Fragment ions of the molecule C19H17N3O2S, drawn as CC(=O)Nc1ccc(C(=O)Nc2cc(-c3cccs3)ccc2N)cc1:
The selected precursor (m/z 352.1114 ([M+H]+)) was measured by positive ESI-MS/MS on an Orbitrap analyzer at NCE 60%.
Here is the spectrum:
```text
(120.044,100) C7H6NO+
(121.028,13)
(162.055,10) C9H8NO2+
(92.049,5) C6H6N+
```
